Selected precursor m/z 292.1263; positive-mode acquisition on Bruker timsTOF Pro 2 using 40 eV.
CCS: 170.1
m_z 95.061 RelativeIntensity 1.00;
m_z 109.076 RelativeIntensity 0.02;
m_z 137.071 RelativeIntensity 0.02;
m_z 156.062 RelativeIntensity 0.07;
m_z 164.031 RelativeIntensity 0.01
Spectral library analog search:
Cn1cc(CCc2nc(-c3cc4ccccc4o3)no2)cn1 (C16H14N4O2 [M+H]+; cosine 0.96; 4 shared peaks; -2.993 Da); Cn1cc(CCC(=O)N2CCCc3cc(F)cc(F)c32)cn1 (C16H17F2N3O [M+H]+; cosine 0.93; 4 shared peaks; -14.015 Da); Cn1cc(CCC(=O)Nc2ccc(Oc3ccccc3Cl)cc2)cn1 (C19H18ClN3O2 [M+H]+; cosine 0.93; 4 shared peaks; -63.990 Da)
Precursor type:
[M+H]+
Monoisotopic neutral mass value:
291.1183
Formulas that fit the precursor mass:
C7H17ClF3N7 (+1.4 ppm), C15H15F2N3O (+2.4 ppm), C9H17N5O6 (+3.9 ppm); 25 CHNOPSFCl formulas within 10 ppm
Predicted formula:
C15H15F2N3O
Which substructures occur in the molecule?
amide; benzene ring; pyrazole; aryl fluoride
Canonical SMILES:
Cn1cc(CCC(=O)N2CCc3c(F)ccc(F)c32)cn1
Structure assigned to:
1-(4,7-difluoro-2,3-dihydro-1H-indol-1-yl)-3-(1-methyl-1H-pyrazol-4-yl)propan-1-one
